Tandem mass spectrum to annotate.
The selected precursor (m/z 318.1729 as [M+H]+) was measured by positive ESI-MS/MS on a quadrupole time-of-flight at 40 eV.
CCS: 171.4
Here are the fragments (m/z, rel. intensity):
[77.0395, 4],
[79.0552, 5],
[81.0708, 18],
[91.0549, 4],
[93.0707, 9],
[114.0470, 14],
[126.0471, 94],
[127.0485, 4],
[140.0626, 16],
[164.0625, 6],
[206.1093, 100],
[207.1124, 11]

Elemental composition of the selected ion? C16H21FN5O+. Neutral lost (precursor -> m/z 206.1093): C5H8N2O. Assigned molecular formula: C16H20FN5O. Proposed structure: CC(C)c1noc(C23CCCC2CN(c2ncc(F)cn2)C3)n1.
